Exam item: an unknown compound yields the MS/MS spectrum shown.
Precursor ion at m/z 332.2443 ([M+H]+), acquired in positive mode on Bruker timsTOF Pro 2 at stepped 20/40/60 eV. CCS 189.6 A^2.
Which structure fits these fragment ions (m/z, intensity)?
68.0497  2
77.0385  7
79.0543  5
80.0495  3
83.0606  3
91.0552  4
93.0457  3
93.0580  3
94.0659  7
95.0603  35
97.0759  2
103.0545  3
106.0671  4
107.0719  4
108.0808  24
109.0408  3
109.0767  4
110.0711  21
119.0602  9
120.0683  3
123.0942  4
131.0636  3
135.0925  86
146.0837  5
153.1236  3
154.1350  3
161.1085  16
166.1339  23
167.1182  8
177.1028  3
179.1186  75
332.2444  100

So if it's [M+H]+, the molecule itself is 332.2443 - 1.0073 = 331.2370 Da.
8 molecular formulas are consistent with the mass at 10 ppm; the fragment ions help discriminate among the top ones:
C18H29N5O -0.6 ppm, 96%
C15H30FN5O2 -4.0 ppm, 93%
C16H34N3O2P -5.6 ppm, 48%
Formula C18H29N5O matches the most product ion signal (-0.6 ppm, 7 rings plus double bonds).
Interpreting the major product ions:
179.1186 C10H15N2O+, loss of C8H15N3
166.1339 C9H16N3+, loss of C9H14N2O
135.0925 C8H11N2+, loss of C10H19N3O
108.0808 C7H10N+, loss of C11H20N4O
95.0603 C5H7N2+, loss of C13H23N3O
Confirmed: Cc1c(NCC2CCCOC2c2cnn(C)c2)cnn1CC(C)C (C18H29N5O).
Some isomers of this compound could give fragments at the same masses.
